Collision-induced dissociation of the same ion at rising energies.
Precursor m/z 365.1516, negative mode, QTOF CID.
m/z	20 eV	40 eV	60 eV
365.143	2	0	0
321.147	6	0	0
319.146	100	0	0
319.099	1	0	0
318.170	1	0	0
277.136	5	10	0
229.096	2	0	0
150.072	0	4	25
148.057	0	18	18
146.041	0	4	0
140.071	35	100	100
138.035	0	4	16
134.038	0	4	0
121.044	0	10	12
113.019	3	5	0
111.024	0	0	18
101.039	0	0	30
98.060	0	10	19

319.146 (C17H20FN2O3-) dominates at low energy and 140.071 (C7H10NO2-) at high energy.
{"adduct": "[M+HCOO]-", "fragments": "319.146 C17H20FN2O3-, 277.136 C15H18FN2O2-, 150.072 C9H9FN-, 148.057 C9H7FN-, 140.071 C7H10NO2-, 138.035 C10H4N-, 121.044 C8H6F-, 111.024 C9H3-", "formula": "C17H21FN2O3", "smiles": "CC(=O)N1CCCC(O)(C(=O)N2CCc3cc(F)ccc3C2)C1"}
